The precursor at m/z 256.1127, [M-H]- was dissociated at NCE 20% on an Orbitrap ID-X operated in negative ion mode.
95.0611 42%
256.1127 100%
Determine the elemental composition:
C11H19N3O2S
Interpreted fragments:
95.0611 C5H7N2-
Please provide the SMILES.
Cc1n[nH]c(C)c1S(=O)(=O)NCC1CCCC1
